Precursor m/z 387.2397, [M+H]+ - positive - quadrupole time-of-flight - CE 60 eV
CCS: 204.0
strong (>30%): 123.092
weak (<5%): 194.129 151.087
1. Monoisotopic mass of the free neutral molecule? 386.2318
2. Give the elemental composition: C21H30N4O3
3. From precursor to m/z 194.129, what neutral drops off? C11H15NO2
4. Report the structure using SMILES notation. COc1cc2c(cc1OC)CN(CCNC(=O)Cc1c(C)nn(C)c1C)CC2
